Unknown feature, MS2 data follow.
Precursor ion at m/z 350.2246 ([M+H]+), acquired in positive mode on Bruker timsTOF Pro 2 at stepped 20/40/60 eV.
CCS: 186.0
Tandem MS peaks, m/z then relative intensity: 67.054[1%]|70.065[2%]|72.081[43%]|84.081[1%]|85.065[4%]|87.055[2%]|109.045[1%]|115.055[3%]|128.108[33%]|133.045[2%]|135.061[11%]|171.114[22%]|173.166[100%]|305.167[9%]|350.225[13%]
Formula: C19H28FN3O2
Smiles: N(CCN(C)C)(CC1CCCO1)C(=O)NC1CCc2c(F)cccc21
